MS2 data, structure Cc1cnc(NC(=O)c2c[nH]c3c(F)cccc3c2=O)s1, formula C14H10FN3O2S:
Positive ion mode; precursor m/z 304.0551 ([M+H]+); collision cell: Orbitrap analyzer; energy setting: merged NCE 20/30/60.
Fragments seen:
- big peaks: 115.0323 [C4H7N2S+], 304.0551 [C14H11FN3O2S+], 208.0405
- mid-size peaks: 162.0350 [C9H5FNO+], 134.0400 [C8H5FN+], 190.0300 [C10H5FNO2+], 73.0105
- small peaks: 146.0401 [C9H5FN+], 88.0215
